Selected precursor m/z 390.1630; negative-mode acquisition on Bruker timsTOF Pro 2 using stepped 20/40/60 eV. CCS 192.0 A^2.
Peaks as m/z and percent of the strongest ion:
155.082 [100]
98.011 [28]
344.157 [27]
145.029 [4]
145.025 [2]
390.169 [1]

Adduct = [M+HCOO]-
Formula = C16H22F3N3O2
Fragments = 344.157 C16H21F3N3O2-, 155.082 C7H11N2O2-, 98.011 C3H2N2O2-
Rdbe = 6
Smiles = CN(Cc1ccccc1C(F)(F)F)C(=O)C(NC(N)=O)C(C)(C)C
